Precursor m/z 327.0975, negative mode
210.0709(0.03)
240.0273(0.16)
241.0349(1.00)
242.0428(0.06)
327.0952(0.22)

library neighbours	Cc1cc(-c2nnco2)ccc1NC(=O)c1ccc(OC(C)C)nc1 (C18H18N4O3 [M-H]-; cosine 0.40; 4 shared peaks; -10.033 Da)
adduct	[M-H]-
formula	C18H17FN2OS
smiles	CC(=O)NCCSc1c(-c2ccc(F)cc2)[nH]c2ccccc12
name	N-[2-[[2-(4-fluorophenyl)-1H-indol-3-yl]sulfanyl]ethyl]acetamide
instrument	Orbitrap ID-X
collision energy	NCE 20/30/60 merged
